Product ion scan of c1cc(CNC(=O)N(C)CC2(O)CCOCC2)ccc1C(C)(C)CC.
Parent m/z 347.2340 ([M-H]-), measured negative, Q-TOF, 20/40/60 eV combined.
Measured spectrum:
strong (>30%): 144.102 [C7H14NO2-] 347.234 [C20H31N2O3-]
medium (5-30%): 86.061 [C4H8NO-] 126.092 [C7H12NO-] 174.128 [C12H16N-] 202.124 [C13H16NO-] 247.182 [C15H23N2O-]
weak (<5%): 142.087 [C7H12NO2-]
CCS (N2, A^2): 197.6
